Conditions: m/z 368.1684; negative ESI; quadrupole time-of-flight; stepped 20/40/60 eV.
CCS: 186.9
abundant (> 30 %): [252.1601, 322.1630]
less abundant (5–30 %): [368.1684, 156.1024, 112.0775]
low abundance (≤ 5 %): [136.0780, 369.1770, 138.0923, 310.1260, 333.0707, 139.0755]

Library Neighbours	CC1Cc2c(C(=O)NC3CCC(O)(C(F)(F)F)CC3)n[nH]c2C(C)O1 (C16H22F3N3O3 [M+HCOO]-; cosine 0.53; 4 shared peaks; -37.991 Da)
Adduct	[M+HCOO]-
Candidate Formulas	C15H24F3NO3 (-2.0 ppm), C8H21F4N7O2 (+2.8 ppm), C12H25N3O7 (+2.9 ppm); 26 CHNOPSFCl formulas within 10 ppm
Formula	C15H24F3NO3
Precursor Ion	C16H25F3NO5-
Fragments	322.1630 C15H23F3NO3-, 252.1601 C14H22NO3-, 156.1024 C8H14NO2-, 112.0775 C6H10NO-
Rdbe	3
Groups	amide; alcohol; trifluoromethyl
Smiles	O=C(CC1CCCCC1O)N1CCCC(O)(C(F)(F)F)CC1
